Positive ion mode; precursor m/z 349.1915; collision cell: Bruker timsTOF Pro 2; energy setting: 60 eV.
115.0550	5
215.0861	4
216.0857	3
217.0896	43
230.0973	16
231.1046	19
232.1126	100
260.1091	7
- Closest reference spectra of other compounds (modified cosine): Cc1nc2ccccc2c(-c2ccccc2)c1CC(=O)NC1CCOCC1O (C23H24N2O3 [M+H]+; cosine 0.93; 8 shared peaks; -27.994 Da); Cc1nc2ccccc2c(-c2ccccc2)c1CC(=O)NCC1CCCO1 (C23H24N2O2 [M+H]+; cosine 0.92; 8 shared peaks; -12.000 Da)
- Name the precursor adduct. [M+H]+
- Computed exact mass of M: 348.1838
- Molecular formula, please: C22H24N2O2
- What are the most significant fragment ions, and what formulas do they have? 232.1126 C17H14N+; 231.1046 C17H13N+; 217.0896 C16H11N+
- Substructures: amide; alcohol; benzene ring; pyridine
- Assigned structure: c1cccc(-c2c(CC(=O)NC(C)(C)CO)c(C)nc3ccccc23)c1
